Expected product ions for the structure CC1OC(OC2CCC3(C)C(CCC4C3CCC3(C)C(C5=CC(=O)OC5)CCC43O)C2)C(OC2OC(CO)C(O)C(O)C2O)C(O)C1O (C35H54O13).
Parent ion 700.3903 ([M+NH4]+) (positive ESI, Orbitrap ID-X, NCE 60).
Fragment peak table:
ABUNDANT (above 30% of base peak) at m/z 71.0488 [C4H7O+], 85.0280 [C4H5O2+].
LESS ABUNDANT (5-30%) at m/z 55.0540 [C4H7+], 57.0333 [C3H5O+], 75.0438 [C3H7O2+], 83.0487 [C5H7O+], 95.0852 [C7H11+], 97.0280 [C5H5O2+], 101.0593 [C5H9O2+], 105.0694 [C8H9+], 107.0851 [C8H11+], 111.0436 [C6H7O2+], 121.1006 [C9H13+], 135.1166 [C10H15+], 145.1008 [C11H13+].
